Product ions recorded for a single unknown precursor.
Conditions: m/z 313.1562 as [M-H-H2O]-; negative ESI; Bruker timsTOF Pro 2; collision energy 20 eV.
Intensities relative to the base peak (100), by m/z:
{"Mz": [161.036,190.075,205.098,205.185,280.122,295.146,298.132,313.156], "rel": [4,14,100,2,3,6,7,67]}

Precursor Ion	C18H21N2O3-
Formula	C18H24N2O4
Rdbe	8
Groups	amide; benzene ring
Smiles	CC(NC(=O)CC1CCCC1)C(=O)NCc1cccc2c1OCO2
